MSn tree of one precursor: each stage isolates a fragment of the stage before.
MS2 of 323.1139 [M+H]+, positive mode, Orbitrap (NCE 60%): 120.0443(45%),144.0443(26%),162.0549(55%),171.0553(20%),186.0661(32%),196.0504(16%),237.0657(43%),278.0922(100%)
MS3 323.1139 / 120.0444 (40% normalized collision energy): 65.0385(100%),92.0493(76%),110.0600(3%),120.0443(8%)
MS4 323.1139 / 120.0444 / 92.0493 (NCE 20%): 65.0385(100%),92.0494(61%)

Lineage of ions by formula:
C17H15N4O3+, minus C10H9N3O2 gives C7H6NO+, minus CO gives C6H6N+
FORMULA: C17H14N4O3
SMILES: O=C(O)c1ccccc1Nc1ccnc(Nc2cccc(O)c2)n1
NAME: 4-anilinopyrimidine 8c
